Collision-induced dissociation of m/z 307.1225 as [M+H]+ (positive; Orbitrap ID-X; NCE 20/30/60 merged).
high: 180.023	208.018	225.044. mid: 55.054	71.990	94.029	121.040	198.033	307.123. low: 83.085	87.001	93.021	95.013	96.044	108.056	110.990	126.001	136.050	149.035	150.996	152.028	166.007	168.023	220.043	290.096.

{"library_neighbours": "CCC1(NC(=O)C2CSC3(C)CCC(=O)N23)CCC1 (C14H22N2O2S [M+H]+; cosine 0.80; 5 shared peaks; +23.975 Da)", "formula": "C14H18N4O2S", "precursor_ion": "C14H19N4O2S+", "fragments": "225.044 C8H9N4O2S+; 208.018 C8H6N3O2S+; 180.023 C7H6N3OS+; 71.990 C2H2NS+; 55.054 C4H7+", "smiles": "c1(SCC(N)=O)nnc(-c2ccco2)n1C1CCCCC1", "name": "2-{[4-cyclohexyl-5-(2-furyl)-4H-1,2,4-triazol-3-yl]sulfanyl}acetamide"}
